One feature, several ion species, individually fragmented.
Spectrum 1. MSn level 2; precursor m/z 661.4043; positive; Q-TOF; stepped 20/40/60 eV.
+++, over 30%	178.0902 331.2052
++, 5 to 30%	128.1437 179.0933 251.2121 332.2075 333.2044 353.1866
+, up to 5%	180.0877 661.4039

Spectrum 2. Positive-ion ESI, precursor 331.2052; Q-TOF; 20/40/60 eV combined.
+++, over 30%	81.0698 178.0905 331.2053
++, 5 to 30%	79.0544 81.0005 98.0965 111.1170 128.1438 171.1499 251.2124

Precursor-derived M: 330.1985 from 661.4043 as [2M+H]+, 330.1979 from 331.2052 as [M+H]+.
Which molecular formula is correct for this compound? C16H30N2O3S. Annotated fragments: from the [2M+H]+ precursor, 331.2052 C16H31N2O3S+; 251.2121 C15H27N2O+; 178.0902 C7H16NO2S+; 128.1437 C8H18N+. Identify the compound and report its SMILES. CC1CCCCC1CNC(=O)NC1CCCC(S(C)(=O)=O)C1. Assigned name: 1-(3-methanesulfonylcyclohexyl)-3-[(2-methylcyclohexyl)methyl]urea.
